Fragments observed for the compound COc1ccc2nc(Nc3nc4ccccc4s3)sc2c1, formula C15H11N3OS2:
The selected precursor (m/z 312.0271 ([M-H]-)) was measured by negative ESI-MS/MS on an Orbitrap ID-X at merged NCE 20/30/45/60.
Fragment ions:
ABUNDANT [above 30% of base peak]	297.003 [C14H7N3OS2-], 312.027 [C15H10N3OS2-]
LESS ABUNDANT [5-30%]	57.975, 162.996 [C7H3N2OS-]
LOW ABUNDANCE [below 5%]	135.001 [C6H3N2S-], 135.986, 269.008
